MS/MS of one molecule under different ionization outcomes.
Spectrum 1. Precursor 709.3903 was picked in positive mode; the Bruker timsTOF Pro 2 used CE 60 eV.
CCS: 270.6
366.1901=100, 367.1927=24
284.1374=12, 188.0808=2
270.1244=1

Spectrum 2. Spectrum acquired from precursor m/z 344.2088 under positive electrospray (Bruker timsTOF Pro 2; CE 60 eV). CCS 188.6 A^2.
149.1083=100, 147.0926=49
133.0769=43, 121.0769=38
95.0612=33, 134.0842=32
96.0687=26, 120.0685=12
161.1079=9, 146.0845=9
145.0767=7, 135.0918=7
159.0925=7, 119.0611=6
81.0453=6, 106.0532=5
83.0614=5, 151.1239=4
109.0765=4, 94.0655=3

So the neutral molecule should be 343.2005 from 709.3903 as [2M+Na]+, 343.2015 from 344.2088 as [M+H]+.
Q: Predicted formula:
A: C18H25N5O2
Q: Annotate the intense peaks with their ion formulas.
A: from the [2M+Na]+ precursor, 366.1901 C18H25N5NaO2+, 284.1374 C14H19N3NaO2+
Q: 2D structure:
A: CN(C)c1ccnc(C(=O)NC(c2nccn2C)C2CCOCC2)c1
